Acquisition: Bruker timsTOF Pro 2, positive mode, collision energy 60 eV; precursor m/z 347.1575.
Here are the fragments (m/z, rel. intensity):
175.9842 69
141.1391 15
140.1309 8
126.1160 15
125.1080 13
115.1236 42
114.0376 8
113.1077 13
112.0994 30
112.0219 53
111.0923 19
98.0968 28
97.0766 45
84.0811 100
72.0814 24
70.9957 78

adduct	[M+H]+
formula	C14H26N4O2S2
smiles	CCN1CCN(C(C)CNS(=O)(=O)c2sc(C)nc2C)CC1
